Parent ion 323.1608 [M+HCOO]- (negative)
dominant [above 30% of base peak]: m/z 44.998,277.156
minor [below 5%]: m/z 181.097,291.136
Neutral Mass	278.1630
Formula	C15H22N2O3
Fragments	277.156 C15H21N2O3-
Neutral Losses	CH2O2 (formic acid from the adduct) to 277.156
Smiles	Cc1coc(C)c1C(=O)NCC(=O)NC1CCCCC1
Name	N-cyclohexyl-2-[(2,4-dimethylfuran-3-yl)formamido]acetamide
Instrument	Orbitrap ID-X
Collision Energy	NCE 20
